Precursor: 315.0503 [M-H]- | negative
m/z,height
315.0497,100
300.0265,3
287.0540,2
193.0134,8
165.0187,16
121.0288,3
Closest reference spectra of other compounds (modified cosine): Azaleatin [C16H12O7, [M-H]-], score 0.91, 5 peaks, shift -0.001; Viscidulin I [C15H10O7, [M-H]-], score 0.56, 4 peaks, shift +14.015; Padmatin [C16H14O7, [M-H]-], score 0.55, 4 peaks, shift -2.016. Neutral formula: C16H12O7. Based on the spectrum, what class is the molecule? Flavones. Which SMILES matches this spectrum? COc1cc(O)c2c(=O)c(O)c(-c3ccc(O)c(O)c3)oc2c1. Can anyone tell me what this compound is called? Rhamnetin. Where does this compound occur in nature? Vellozia streptophylla, Chromolaena odorata, Vitis vinifera and others. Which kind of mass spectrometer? Orbitrap ID-X. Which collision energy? NCE 20.
